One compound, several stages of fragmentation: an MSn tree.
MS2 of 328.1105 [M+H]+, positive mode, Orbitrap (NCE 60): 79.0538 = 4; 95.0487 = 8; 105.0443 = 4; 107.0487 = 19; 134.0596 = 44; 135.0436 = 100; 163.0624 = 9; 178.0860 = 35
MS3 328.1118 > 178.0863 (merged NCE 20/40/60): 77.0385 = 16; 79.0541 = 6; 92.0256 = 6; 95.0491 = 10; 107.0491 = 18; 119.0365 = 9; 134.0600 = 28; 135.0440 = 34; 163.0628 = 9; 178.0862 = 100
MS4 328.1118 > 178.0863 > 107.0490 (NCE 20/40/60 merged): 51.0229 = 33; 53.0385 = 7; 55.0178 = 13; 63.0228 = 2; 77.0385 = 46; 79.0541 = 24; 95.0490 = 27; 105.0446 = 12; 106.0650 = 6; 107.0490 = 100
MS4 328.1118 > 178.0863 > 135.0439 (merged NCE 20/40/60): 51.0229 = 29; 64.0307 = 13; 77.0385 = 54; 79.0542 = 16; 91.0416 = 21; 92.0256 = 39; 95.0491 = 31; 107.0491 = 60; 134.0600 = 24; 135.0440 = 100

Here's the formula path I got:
C17H18N3O2S+ -(C7H6N2S)-> C10H12NO2+ -(C3H5NO)-> C7H7O+
C17H18N3O2S+ -(C7H6N2S)-> C10H12NO2+ -(C2H5N)-> C8H7O2+
- Top-ranked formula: C17H17N3O2S
- Tentative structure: COc1ccccc1C(=O)NCCn1ccc(-c2cccs2)n1
